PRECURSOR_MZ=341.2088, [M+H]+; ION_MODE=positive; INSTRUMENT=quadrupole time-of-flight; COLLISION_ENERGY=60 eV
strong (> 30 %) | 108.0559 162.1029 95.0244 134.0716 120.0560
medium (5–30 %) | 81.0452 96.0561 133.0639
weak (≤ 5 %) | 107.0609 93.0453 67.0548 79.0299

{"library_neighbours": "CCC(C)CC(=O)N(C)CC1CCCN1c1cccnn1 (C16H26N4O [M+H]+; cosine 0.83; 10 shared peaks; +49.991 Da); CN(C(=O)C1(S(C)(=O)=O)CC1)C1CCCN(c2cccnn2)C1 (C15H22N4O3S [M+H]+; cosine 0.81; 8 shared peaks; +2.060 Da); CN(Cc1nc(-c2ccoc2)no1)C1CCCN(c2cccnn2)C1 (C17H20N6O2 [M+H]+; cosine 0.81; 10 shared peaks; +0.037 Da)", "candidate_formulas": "C18H24N6O (+1.1 ppm), C17H29ClN4O (-4.3 ppm), C20H33ClS (+7.0 ppm); 34 CHNOPSFCl formulas within 10 ppm", "formula": "C18H24N6O", "rdbe": "10", "smiles": "O=C(NCC1CCCN1c1cccnn1)c1ccnn1C1CCCC1"}
